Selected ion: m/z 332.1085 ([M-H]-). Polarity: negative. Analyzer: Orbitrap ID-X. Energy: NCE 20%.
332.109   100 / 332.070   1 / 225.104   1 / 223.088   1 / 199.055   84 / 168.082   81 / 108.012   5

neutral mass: 333.1147
formula: C16H19N3O3S
smiles: c1cccc(N(CC(=O)Nc2ccccc2)S(=O)(=O)N(C)C)c1
